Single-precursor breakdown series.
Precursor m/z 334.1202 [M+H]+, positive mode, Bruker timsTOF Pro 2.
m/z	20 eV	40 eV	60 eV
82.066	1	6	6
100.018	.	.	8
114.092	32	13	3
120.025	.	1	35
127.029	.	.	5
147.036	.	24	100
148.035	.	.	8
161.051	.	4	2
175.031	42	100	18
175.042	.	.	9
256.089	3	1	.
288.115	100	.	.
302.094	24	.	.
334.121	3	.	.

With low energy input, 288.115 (C15H15FN3O2+) is the prominent product ion; with high energy input, 147.036 (C8H4FN2+) is.
- Deduce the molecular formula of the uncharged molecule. C16H16FN3O4
- Translate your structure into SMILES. COCC1(C(=O)O)CCCN1C(=O)c1cc(F)cc2nccnc12
